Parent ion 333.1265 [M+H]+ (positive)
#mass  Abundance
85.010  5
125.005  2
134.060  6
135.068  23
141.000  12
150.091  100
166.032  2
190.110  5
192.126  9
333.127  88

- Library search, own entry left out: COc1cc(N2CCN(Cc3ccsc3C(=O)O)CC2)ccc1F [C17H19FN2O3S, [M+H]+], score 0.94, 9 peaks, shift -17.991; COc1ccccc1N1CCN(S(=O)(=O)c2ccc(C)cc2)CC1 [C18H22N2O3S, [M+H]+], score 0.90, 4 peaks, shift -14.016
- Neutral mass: 332.1195
- Formula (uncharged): C17H20N2O3S
- Identify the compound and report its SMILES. COc1ccccc1N1CCN(Cc2ccsc2C(=O)O)CC1
- Instrument: Orbitrap ID-X
- Energy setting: stepped or merged NCE 20/45/60
